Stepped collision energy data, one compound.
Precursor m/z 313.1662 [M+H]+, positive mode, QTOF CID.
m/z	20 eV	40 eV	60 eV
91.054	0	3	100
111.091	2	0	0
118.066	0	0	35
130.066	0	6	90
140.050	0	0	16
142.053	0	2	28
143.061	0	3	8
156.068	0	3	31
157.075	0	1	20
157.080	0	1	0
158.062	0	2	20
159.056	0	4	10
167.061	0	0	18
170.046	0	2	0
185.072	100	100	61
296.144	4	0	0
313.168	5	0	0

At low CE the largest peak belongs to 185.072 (C11H9N2O+); by high CE, 91.054 (C7H7+) is largest.
Q: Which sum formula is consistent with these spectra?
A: C17H20N4O2
Q: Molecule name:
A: rac-N-[(1R,3S)-3-carbamoylcyclopentyl]-1-(2-methylphenyl)-1H-pyrazole-4-carboxamide
Q: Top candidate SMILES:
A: Cc1ccccc1-n1cc(C(=O)NC2CCC(C(N)=O)C2)cn1
